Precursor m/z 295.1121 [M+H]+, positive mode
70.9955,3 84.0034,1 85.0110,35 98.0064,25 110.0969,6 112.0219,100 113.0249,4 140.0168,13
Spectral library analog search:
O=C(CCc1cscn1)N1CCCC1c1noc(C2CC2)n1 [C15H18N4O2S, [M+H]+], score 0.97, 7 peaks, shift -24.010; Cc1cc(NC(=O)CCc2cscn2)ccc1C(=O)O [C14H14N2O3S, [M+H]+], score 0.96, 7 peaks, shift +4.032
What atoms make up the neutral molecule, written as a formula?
C14H18N2O3S
For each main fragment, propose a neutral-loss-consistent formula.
140.0168 C6H6NOS+, 112.0219 C5H6NS+, 110.0969 C7H12N+, 98.0064 C4H4NS+
What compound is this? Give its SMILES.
O=C(O)C1C2CCCC2CN1C(=O)CCc1cscn1
MS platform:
Bruker timsTOF Pro 2
Collision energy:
60 eV
